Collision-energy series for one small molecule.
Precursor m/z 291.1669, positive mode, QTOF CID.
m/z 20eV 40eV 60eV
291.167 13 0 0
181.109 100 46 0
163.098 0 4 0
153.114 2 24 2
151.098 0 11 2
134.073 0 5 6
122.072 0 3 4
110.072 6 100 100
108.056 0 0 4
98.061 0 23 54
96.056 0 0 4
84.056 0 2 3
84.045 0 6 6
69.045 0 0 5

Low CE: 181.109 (C8H13N4O+) most intense. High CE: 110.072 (C5H8N3+) most intense.
Adduct	[M+H]+
Fragments	181.109 C8H13N4O+, 153.114 C7H13N4+, 151.098 C7H11N4+, 110.072 C5H8N3+, 98.061 C5H8NO+
Formula	C12H18N8O
Smiles	n1(C2CC2)nnnc1CN1CCOC(c2nc(C)n[nH]2)C1
Name	4-[(1-cyclopropyl-1H-1,2,3,4-tetrazol-5-yl)methyl]-2-(3-methyl-1H-1,2,4-triazol-5-yl)morpholine
